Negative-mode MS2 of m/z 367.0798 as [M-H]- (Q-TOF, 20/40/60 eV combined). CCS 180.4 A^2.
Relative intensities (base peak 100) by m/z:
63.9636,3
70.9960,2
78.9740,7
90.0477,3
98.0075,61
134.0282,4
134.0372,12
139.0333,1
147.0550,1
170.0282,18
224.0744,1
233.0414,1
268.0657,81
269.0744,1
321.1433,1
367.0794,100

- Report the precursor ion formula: C16H19N2O4S2-
- State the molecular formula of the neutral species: C16H20N2O4S2
- In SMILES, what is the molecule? CCC(C)(NS(=O)(=O)Cc1cccc(C(=O)O)c1)c1nc(C)cs1
